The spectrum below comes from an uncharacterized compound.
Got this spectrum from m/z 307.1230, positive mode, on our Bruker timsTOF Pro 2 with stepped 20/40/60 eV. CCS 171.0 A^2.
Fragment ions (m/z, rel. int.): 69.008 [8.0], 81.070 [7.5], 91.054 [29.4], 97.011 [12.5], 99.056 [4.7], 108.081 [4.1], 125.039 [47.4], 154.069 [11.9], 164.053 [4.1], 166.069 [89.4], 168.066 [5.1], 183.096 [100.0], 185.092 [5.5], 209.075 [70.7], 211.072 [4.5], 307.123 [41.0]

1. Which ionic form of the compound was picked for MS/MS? [M+H]+
2. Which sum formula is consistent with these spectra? C14H18N4O2S
3. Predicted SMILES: Cc1nc2c(s1)CCCC2CNC(=O)Nc1nocc1C
